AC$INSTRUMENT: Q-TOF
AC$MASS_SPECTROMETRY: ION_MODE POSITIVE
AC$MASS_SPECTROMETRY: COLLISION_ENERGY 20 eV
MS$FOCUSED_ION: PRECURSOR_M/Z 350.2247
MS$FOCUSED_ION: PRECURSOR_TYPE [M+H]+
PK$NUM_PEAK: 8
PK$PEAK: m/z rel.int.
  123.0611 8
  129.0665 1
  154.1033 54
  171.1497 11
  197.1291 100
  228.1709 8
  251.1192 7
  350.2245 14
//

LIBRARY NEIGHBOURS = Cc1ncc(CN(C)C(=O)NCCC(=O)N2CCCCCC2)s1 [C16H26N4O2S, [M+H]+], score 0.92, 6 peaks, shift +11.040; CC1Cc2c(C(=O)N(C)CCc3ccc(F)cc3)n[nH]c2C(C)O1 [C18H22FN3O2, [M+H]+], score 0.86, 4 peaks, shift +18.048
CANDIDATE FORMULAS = C16H29F2N3O3 (-0.8 ppm), C19H28FN3O2 (+2.5 ppm), C22H27N3O (+5.8 ppm), C14H26F3N7 (-7.9 ppm); 22 CHNOPSFCl formulas within 10 ppm
FORMULA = C19H28FN3O2
PRECURSOR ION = C19H29FN3O2+
SMILES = CC(c1ccccc1F)N(C)C(=O)NCCC(=O)N1CCCCCC1
